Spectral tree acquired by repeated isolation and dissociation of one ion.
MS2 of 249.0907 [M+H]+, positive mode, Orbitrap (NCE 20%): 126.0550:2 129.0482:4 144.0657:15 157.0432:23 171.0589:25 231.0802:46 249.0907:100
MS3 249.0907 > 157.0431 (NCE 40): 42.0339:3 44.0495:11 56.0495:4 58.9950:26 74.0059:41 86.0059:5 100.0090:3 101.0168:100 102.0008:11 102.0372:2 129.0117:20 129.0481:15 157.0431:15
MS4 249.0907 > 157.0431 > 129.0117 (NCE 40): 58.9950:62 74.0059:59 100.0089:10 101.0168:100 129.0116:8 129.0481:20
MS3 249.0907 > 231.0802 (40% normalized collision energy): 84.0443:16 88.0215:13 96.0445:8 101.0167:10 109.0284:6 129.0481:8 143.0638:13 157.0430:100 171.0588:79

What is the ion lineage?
C9H17N2O4S+ -(C3H8O3)-> C6H9N2OS+ -(C2H4)-> C4H5N2OS+
C9H17N2O4S+ -(H2O)-> C9H15N2O3S+
Question: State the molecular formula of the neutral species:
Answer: C9H16N2O4S
Question: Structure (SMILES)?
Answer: CCNC1=NC2C(OC(CO)C(O)C2O)S1
